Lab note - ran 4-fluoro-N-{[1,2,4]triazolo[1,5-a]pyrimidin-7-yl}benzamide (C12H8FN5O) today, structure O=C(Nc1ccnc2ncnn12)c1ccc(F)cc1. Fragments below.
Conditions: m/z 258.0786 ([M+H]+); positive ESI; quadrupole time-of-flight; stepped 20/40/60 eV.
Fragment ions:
+++, 30-100%: 95.030 [C6H4F+],123.025 [C7H4FO+]
++, 5-30%: 74.015,75.023 [C6H3+],137.046,258.079 [C12H9FN5O+]
Ion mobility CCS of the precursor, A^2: 155.4
